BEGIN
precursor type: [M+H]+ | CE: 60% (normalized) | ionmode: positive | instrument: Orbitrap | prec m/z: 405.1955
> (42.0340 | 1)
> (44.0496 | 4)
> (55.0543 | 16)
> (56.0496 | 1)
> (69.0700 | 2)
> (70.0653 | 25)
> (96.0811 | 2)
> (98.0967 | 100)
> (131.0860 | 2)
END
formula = C20H28N4O3S
smiles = CN1CCC(Oc2ccc(CNS(=O)(=O)c3cn4c(n3)CCCC4)cc2)CC1
name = N-({4-[(1-methylpiperidin-4-yl)oxy]phenyl}methyl)-5H,6H,7H,8H-imidazo[1,2-a]pyridine-2-sulfonamide
